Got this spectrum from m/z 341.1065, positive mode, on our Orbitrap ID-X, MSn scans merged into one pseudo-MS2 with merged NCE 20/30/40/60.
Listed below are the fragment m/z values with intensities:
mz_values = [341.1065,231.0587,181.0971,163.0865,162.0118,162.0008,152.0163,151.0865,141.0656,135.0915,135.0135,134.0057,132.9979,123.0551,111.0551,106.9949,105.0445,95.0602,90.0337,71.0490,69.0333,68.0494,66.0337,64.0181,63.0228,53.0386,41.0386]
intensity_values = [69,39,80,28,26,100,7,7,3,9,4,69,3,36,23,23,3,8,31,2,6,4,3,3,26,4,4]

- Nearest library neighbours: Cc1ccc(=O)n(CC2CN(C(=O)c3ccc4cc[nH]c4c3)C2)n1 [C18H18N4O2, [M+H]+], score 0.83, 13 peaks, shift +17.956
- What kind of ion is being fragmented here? [M+H]+
- Based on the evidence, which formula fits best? C17H16N4O2S
- Main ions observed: 231.0587 C12H11N2OS+, 163.0865 C9H11N2O+, 162.0008 C8H4NOS+, 135.0915 C8H11N2+, 134.0057 C7H4NS+, 123.0551 C6H7N2O+, 111.0551 C5H7N2O+, 95.0602 C5H7N2+
- Count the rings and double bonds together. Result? 12
- What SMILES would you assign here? Cc1ccc(=O)n(CC2CN(C(=O)c3ccc4ncsc4c3)C2)n1
- Which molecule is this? 2-{[1-(1,3-benzothiazole-6-carbonyl)azetidin-3-yl]methyl}-6-methyl-2,3-dihydropyridazin-3-one
